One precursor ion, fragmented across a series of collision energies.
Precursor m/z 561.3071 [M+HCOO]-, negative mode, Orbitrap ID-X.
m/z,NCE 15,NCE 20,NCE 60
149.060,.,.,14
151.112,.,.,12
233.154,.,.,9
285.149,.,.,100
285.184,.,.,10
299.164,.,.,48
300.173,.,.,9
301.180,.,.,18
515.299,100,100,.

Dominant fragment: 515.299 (C30H43O7-) at low energy, 285.149 (C18H21O3-) at high energy.
Main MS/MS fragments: 515.299 C30H43O7-, 301.180 C19H25O3-, 299.164 C19H23O3-, 285.184 C19H25O2-, 285.149 C18H21O3-, 151.112 C10H15O-, 149.060 C9H9O2-. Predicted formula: C30H44O7. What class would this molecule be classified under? Triterpenoids. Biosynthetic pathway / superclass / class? Terpenoids > Triterpenoids > Lanostane, Tirucallane and Euphane triterpenoids. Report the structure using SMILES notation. CC(CC(=O)CC(C)C1CC(O)C2(C)C3=C(C(=O)CC12C)C1(C)CCC(=O)C(C)(C)C1CC3O)C(=O)O. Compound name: Ganoderic acid A.
